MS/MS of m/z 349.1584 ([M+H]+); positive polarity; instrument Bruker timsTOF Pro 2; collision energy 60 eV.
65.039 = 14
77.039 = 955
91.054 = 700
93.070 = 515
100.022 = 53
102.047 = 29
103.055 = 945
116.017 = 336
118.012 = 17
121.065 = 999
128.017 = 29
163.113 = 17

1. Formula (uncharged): C18H24N2O3S
2. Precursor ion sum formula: C18H25N2O3S+
3. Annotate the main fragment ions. 121.065 C8H9O+, 116.017 C4H6NOS+, 103.055 C8H7+, 100.022 C4H6NS+, 93.070 C7H9+, 91.054 C7H7+, 77.039 C6H5+
4. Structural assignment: Cc1csc(=O)n1CCC(=O)NC(C)c1cccc(OC(C)C)c1
5. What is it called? 3-(4-methyl-2-oxo-2,3-dihydro-1,3-thiazol-3-yl)-N-{1-[3-(propan-2-yloxy)phenyl]ethyl}propanamide
